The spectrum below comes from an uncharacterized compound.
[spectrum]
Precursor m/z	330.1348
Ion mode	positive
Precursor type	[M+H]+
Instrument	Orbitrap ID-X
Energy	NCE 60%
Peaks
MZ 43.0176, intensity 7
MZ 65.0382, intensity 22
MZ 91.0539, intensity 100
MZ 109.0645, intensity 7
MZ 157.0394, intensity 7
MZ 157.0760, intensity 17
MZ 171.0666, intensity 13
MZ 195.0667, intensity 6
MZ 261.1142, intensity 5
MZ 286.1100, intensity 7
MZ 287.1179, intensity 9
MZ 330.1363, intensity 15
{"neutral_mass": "329.1277", "precursor_ion": "C19H16N5O+", "fragments": "286.1100 C17H12N5+; 261.1142 C16H13N4+; 195.0667 C11H7N4+; 91.0539 C7H7+; 65.0382 C5H5+", "formula": "C19H15N5O", "smiles": "Cc1cccc(-c2cc3nc(-c4ccc(C)o4)c(C#N)c(N)n3n2)c1"}
